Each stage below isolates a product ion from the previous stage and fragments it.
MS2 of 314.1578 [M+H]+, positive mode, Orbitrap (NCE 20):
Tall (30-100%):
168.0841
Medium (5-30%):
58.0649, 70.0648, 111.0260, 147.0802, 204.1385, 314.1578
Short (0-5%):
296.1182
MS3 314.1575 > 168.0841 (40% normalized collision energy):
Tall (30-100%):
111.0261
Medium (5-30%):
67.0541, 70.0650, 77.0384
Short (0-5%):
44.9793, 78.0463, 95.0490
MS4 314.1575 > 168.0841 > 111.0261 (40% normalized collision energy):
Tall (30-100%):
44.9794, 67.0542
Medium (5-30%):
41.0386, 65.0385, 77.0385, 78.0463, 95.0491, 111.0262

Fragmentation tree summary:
C19H24NOS+ -(C10H10O)-> C9H14NS+ -(C3H7N)-> C6H7S+
FORMULA: C19H23NOS
SMILES: O=C(CCCc1ccccc1)N(CCc1cccs1)C1CC1
